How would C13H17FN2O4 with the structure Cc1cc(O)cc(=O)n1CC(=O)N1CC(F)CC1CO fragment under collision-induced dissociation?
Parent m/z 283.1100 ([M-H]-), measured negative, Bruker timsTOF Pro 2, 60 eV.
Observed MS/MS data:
<mz>65.998 78.033 80.051 81.036 82.031 92.050 93.035 94.030 94.066 95.013 96.045 105.021 108.046 109.030 120.045 121.031 122.025 136.041 164.035</mz>
<height>66 23 38 28 78 177 31 653 96 216 470 33 235 46 49 37 999 882 158</height>
<ann>"C3NO-" "C5H4N-" "C5H6N-" "" "" "C6H6N-" "C6H5O-" "C5H4NO-" "C6H8N-" "C5H3O2-" "C5H6NO-" "" "C6H6NO-" "C6H5O2-" "C7H6NO-" "" "C6H4NO2-" "C7H6NO2-" "C8H6NO3-"</ann>
Collision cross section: 161.3
